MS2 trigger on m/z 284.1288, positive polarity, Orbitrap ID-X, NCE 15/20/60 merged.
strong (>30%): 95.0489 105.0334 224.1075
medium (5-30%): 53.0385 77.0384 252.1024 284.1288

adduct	[M+H]+
candidate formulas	C17H17NO3 (+2.4 ppm), C7H15F2N7O3 (+3.8 ppm), C7H18FN7O2S (-4.1 ppm); 12 CHNOPSFCl formulas within 5 ppm
formula	C17H17NO3
fragments	252.1024 C16H14NO2+, 224.1075 C15H14NO+, 105.0334 C7H5O+, 77.0384 C6H5+
neutral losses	CH4O (methanol) to 252.1024
class	Organic acids and derivatives > Carboxylic acids and derivatives > Amino acids, peptides, and analogues
name	N-Benzoyl-L-Phenylalanine Methyl Ester
smiles	COC(=O)C(Cc1ccccc1)NC(=O)c1ccccc1
